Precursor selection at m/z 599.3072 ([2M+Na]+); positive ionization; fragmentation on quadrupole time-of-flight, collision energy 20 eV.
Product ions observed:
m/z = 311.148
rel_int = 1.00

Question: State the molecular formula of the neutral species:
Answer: C15H20N4O2
Question: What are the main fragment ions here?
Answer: 311.148 C15H20N4NaO2+
